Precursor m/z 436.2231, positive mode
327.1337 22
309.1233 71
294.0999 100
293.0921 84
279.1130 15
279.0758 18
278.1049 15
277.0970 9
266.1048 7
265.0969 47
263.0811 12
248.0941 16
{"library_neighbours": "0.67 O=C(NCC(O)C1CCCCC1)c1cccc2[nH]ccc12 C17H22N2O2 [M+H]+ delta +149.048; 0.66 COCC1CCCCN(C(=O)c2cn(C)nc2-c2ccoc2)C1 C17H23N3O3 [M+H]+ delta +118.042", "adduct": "[M+H]+", "formula": "C25H29N3O4", "fragments": "309.1233 C18H17N2O3+; 294.0999 C17H14N2O3+; 293.0921 C17H13N2O3+; 279.1130 C17H15N2O2+; 278.1049 C17H14N2O2+; 265.0969 C16H13N2O2+; 263.0811 C16H11N2O2+; 248.0941 C16H12N2O+", "smiles": "COc1ccc(Nc2cc(C(=O)N3CCCC(C)C3)nc3cc(OC)c(OC)cc23)cc1", "name": "6,7-DIMETHOXY-N-(4-METHOXYPHENYL)-2-(3-METHYLPIPERIDINE-1-CARBONYL)QUINOLIN-4-AMINE", "instrument": "Orbitrap ID-X", "collision_energy": "60% (normalized)"}
